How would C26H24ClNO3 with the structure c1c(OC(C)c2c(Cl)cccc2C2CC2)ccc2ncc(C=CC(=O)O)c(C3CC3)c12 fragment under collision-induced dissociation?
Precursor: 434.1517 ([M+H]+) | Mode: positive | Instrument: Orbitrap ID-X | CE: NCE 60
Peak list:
Strong (above 30% of base peak) at m/z 196.0756 210.0914.
Medium (5-30%) at m/z 183.0677 184.0756 212.1070 240.0655 256.0966.
Weak (below 5%) at m/z 197.0831.
